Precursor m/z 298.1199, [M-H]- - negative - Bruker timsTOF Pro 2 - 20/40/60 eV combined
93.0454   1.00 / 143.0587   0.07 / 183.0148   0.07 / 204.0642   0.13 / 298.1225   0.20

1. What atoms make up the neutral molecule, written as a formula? C16H17N3O3
2. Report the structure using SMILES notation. COc1ccccc1C(=O)NCCC(=O)Nc1ccncc1
3. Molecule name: 3-[(2-methoxyphenyl)formamido]-N-(pyridin-4-yl)propanamide
